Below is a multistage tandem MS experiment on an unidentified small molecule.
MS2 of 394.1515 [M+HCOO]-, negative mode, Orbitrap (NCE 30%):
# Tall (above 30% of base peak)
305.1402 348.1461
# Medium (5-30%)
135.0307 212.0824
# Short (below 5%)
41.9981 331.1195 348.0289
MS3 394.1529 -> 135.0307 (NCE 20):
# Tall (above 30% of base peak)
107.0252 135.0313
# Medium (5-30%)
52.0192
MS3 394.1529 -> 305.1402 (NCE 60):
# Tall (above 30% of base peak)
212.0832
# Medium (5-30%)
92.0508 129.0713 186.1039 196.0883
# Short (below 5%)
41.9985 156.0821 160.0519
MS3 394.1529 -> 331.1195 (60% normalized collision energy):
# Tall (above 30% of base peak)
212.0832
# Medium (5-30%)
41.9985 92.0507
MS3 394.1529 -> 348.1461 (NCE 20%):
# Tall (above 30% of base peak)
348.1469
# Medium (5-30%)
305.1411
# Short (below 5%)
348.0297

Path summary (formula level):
C20H20N5O4- -(C2H3NO3)-> C18H17N4O-
C20H20N5O4- -(CH5NO2)-> C19H15N4O2-
C20H20N5O4- -(CH2O2)-> C19H18N5O2-
FORMULA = C19H19N5O2
SMILES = Cc1cc(C)cc(-c2cc(NC(=O)c3ccc(NC(N)=O)cc3)n[nH]2)c1
